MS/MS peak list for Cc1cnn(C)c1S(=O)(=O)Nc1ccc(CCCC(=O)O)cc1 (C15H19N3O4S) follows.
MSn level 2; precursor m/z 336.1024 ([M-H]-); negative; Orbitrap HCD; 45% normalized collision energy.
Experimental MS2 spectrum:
>30%	95.061, 159.023
5-30%	336.102, 68.050, 178.087, 63.962, 139.051
<5%	263.072
